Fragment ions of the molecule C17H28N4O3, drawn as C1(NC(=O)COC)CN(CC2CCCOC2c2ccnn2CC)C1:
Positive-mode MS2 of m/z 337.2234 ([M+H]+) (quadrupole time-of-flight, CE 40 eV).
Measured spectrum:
strong (>30%): 157.098 [C7H13N2O2+] 181.133 [C10H17N2O+]
medium (5-30%): 81.045 [C4H5N2+] 86.058 [C4H8NO+] 95.059 [C5H7N2+] 109.075 [C6H9N2+] 135.093 [C8H11N2+] 179.120 [C10H15N2O+]
weak (<5%): 70.068 114.057 191.125
